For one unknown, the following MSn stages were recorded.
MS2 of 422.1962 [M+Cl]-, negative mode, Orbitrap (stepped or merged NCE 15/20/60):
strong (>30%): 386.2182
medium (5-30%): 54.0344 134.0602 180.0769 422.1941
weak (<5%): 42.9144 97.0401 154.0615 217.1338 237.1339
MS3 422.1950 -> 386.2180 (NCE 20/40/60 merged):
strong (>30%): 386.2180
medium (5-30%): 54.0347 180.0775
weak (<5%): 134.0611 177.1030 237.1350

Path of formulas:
C20H29ClN5O3- -(ClH)-> C20H28N5O3-
- Predicted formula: C20H29N5O3
- Output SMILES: C1CN(c2ccccc2OC)CCN1CCCNc1cc(=O)n(C)c(=O)n1C
- Compound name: urapidil
